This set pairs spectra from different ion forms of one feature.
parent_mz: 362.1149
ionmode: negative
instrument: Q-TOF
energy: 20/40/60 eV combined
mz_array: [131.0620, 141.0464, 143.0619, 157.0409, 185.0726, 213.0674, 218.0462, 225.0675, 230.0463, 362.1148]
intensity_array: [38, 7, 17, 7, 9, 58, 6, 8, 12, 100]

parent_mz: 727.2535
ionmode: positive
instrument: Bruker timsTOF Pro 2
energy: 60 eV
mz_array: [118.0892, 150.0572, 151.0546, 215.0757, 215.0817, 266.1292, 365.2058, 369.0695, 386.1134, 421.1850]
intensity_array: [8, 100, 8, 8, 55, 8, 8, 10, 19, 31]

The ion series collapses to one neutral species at 363.1222 from 362.1149 as [M-H]-, 363.1231 from 727.2535 as [2M+H]+.
- Which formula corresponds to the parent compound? C20H17N3O4
- Which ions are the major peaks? from the [M-H]- precursor, 230.0463 C12H8NO4-, 213.0674 C12H9N2O2-, 185.0726 C11H9N2O-, 143.0619 C9H7N2-, 131.0620 C8H7N2-
- Give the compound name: 1-(1,3-dioxaindan-5-yl)-N-(1H-indol-4-yl)-5-oxopyrrolidine-3-carboxamide
- Write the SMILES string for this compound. O=C(Nc1cccc2[nH]ccc12)C1CC(=O)N(c2ccc3c(c2)OCO3)C1
